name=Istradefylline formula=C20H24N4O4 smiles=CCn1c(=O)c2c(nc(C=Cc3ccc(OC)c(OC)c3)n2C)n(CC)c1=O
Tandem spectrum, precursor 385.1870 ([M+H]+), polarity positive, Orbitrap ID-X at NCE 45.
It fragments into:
**LARGE, 30-100%** 357.1555 [C18H21N4O4+], 314.1499, 286.1185, 97.0760
**MEDIUM, 5-30%** 369.1555 [C19H21N4O4+], 286.1552, 190.0863, 175.0755
